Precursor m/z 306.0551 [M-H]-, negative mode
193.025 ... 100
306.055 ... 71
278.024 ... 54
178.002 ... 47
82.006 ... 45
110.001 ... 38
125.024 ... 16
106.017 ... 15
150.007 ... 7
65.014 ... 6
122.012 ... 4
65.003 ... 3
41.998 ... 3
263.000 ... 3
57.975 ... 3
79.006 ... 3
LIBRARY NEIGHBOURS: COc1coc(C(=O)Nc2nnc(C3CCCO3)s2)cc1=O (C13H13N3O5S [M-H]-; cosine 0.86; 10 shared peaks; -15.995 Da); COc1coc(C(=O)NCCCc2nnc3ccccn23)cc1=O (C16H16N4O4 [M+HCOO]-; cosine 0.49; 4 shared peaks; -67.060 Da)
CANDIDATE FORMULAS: C12H15ClFNO5 (+0.3 ppm), C13H13N3O4S (-1.0 ppm), C10H17ClF3NO2S (+1.0 ppm), C10H11F2N3O6 (+2.6 ppm); 31 CHNOPSFCl formulas within 5 ppm
FORMULA: C13H13N3O4S
NEUTRAL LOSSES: C2H4 (ethylene) to 278.024
DIAGNOSTIC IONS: 41.998 = cyanate
RDBE: 9
GROUPS: amide, methoxy
SMILES: COc1coc(C(=O)Nc2nnc(C3CCC3)s2)cc1=O
INSTRUMENT: Orbitrap ID-X, MSn scans merged into one pseudo-MS2
COLLISION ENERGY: merged NCE 20/40/45/60
